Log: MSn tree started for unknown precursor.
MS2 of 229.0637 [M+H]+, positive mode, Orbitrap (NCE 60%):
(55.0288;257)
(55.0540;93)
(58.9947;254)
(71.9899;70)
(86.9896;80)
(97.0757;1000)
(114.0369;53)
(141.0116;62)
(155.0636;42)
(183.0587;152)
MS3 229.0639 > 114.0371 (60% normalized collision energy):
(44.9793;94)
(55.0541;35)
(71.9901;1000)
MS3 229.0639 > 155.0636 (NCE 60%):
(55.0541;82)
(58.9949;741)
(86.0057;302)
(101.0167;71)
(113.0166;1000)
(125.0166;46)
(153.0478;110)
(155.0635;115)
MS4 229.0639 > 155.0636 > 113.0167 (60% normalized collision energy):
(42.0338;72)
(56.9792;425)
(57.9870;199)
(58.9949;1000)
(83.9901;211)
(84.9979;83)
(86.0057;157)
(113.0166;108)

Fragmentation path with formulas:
C9H13N2O3S+ -(C4H5NO3)-> C5H8NS+
C9H13N2O3S+ -(C2H2O3)-> C7H11N2S+ -(C3H6)-> C4H5N2S+
Empirical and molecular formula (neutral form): C9H12N2O3S. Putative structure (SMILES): O=C(O)CC1SC(N2CCCC2)=NC1=O.
